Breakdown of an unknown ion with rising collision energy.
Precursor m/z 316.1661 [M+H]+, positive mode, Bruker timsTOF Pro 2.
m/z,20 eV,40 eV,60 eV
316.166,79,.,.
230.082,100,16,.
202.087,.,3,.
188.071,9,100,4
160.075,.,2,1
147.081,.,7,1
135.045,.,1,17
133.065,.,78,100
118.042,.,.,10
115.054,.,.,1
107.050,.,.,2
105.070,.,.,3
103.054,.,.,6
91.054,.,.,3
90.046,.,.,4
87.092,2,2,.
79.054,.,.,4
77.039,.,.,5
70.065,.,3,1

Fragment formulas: 230.082 C13H12NO3+, 188.071 C11H10NO2+. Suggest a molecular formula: C17H21N3O3. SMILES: COc1ccc(-c2cnc(CCC(=O)N3CCC(N)C3)o2)cc1.
